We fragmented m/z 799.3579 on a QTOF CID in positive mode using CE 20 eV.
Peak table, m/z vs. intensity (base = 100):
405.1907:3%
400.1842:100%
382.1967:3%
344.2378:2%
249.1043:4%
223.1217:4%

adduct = [2M+H]+
formula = C22H23F2N3O2
smiles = O=C(NC1CCN(C(=O)c2ccccc2F)CC1)NC1CC1c1cccc(F)c1
